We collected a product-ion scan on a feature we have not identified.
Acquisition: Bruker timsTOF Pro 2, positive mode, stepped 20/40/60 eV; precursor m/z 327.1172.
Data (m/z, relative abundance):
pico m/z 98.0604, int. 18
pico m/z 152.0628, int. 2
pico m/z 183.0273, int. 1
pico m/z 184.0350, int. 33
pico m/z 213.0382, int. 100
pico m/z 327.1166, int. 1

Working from [M+H]+: M = 327.1172 - 1.0073 = 326.1099 Da.
Elemental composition C18H18N2O2S (+3.1 ppm, RDBE 11), picked from 65 formulas within 10 ppm.
How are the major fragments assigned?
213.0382 C13H9OS+, loss of C5H10N2O
184.0350 C12H8S+, loss of C6H11N2O2
98.0604 C5H8NO+, loss of C13H11NOS
We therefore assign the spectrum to CN1CC(NC(=O)c2ccccc2Sc2ccccc2)CC1=O, a compound of formula C18H18N2O2S.
